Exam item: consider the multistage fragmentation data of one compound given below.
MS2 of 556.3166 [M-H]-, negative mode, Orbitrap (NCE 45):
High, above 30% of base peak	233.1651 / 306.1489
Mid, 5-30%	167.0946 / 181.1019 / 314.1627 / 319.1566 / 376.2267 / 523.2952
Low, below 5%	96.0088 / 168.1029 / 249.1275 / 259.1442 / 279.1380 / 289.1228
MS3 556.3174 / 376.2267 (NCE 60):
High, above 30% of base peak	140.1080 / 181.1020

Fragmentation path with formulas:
C34H42N3O4-, minus C9H12N2O2 gives C25H30NO2-
Proposed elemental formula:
C34H43N3O4
Proposed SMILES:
Cc1cc(CCCC(CC(=O)NO)C(=O)NC(C(=O)NC(C)c2ccccc2)C(C)(C)C)ccc1-c1ccccc1
